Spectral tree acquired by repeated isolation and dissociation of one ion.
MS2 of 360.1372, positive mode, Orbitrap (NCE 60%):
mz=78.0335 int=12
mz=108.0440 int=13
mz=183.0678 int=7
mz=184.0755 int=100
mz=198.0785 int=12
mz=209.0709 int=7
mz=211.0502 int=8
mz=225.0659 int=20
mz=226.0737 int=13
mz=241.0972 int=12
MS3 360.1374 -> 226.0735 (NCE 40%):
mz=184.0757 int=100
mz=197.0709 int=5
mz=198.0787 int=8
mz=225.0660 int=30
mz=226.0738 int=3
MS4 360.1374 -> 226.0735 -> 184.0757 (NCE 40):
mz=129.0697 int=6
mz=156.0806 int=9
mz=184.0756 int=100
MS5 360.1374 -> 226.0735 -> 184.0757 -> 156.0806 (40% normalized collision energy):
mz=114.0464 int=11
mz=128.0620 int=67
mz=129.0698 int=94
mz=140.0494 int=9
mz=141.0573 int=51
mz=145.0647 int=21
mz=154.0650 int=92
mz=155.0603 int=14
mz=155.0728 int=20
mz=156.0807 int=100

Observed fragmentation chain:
C18H22N3O3S+ -(C5H12NOS)-> C13H10N2O2+ -(CNO)-> C12H10NO+ -(CO)-> C11H10N+
Anyone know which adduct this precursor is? [M+H]+. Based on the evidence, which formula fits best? C18H21N3O3S. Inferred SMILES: COc1cccnc1C(=O)Nc1cccc(CN=S2(=O)CCCC2)c1.
